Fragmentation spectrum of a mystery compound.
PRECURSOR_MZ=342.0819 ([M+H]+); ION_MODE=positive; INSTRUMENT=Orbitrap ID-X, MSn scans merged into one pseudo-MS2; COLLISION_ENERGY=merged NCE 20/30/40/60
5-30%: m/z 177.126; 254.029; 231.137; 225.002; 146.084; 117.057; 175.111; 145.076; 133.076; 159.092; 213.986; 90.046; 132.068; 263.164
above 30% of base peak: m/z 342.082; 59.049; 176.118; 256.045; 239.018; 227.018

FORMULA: C14H20BrN3O2
SMILES: COC(C)C(=O)N1CCc2c(Br)cnc(N(C)C)c2C1
